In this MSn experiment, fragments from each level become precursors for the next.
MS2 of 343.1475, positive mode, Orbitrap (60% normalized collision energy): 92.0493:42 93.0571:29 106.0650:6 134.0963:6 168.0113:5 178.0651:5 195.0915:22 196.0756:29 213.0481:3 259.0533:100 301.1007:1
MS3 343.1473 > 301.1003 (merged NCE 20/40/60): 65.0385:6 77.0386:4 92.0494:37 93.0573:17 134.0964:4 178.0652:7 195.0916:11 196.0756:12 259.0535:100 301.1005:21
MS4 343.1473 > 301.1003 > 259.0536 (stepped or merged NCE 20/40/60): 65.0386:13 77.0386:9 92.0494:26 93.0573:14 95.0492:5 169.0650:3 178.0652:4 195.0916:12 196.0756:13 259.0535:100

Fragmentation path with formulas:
C19H23N2O2S+ -(C3H6)-> C16H17N2O2S+ -(C3H6)-> C13H11N2O2S+
{"adduct": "[M+H]+", "formula": "C19H22N2O2S", "smiles": "CC(C)c1cccc(C(C)C)c1NC1=NS(=O)(=O)c2ccccc21"}
